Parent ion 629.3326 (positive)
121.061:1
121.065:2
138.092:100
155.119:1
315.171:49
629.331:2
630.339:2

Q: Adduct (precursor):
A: [2M+H]+
Q: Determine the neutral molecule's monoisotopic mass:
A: 314.1630
Q: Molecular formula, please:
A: C18H22N2O3
Q: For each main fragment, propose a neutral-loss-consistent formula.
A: 315.171 C18H23N2O3+, 138.092 C8H12NO+
Q: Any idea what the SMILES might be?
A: O=C1CC2(NC(=O)Cc3ccc4c(c3)COC4)CCCCC2N1
Q: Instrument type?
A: Bruker timsTOF Pro 2
Q: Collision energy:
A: 20/40/60 eV combined
Q: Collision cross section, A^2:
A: 239.6
